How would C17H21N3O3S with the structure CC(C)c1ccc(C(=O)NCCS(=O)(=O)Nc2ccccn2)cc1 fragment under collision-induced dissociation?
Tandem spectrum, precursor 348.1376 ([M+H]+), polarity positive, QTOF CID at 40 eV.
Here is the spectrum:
```
91.055 ... 7.9 = C7H7+
95.062 ... 8.8 = C5H7N2+
119.087 ... 6.8 = C9H11+
147.081 ... 100.0 = C10H11O+
175.100 ... 3.7 = C11H13NO+
190.123 ... 51.7 = C12H16NO+
```
CCS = 187.5
